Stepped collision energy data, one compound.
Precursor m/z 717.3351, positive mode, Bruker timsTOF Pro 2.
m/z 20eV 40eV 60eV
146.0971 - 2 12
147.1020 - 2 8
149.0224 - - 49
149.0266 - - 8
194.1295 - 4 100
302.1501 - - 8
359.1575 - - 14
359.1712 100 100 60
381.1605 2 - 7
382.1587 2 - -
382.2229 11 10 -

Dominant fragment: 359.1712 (C18H23N4O4+) at low energy, 194.1295 (C10H16N3O+) at high energy.
adduct	[2M+H]+
formula	C18H22N4O4
smiles	Cn1c(CC2CCCCC2NC(=O)c2cccc3c2OCO3)n[nH]c1=O
